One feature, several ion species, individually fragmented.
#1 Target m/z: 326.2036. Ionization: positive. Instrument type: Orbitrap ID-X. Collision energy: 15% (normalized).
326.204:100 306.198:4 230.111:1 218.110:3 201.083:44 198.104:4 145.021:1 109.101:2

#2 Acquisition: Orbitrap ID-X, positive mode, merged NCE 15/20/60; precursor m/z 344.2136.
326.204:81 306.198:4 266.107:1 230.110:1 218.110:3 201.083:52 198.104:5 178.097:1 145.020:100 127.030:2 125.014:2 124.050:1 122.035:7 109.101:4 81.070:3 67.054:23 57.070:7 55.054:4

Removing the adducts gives 343.2069 from 326.2036 as [M+H-H2O]+; 343.2063 from 344.2136 as [M+H]+.
1. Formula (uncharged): C17H27F2N3O2
2. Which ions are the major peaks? from the [M+H-H2O]+ precursor, 306.198 C17H25FN3O+; 218.110 C9H14F2N3O+; 201.083 C9H11F2N2O+; 198.104 C9H13FN3O+
3. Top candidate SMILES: CC(C)Cn1ncc(C(=O)NCC2(O)CCCCCC2)c1C(F)F
